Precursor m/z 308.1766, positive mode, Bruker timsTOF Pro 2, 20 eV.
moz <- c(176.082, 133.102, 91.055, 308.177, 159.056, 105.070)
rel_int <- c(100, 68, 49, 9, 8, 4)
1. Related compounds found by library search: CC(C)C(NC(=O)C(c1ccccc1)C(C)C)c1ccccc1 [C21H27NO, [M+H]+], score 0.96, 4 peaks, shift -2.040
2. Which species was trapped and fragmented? [M+H]+
3. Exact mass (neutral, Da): 307.1685
4. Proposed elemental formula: C19H21N3O
5. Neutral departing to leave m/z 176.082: C10H12
6. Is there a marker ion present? 91.055 = benzyl/tropylium
7. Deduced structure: CC(C)C(NCc1cc(=O)n2ccccc2n1)c1ccccc1
